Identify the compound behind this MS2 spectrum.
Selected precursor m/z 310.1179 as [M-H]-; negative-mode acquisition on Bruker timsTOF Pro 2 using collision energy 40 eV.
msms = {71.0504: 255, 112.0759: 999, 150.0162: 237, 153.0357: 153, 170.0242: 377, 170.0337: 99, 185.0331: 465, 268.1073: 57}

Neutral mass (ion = [M-H]-): 310.1179 + 1.0073 = 311.1252 Da.
Mass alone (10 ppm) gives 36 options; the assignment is C15H16F3N3O, error +2.0 ppm, RDBE 8.
Product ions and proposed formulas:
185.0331 C8H4F3N2-, loss of C7H11NO
170.0242 C8H3F3N-, loss of C7H12N2O
150.0162 C8H2F2N-, loss of C7H13FN2O
112.0759 C6H10NO-, loss of C9H5F3N2
71.0504 C4H7O-, loss of C11H8F3N3
Matched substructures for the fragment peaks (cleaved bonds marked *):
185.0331 *N(*)c1ccc(C#N)c(C(F)(F)F)c1
170.0242 *c1ccc(C#N)c(C(F)(F)F)c1
Here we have N-{1-[4-cyano-3-(trifluoromethyl)phenyl]piperidin-4-yl}acetamide, C15H16F3N3O, whose SMILES is CC(=O)NC1CCN(c2ccc(C#N)c(C(F)(F)F)c2)CC1.
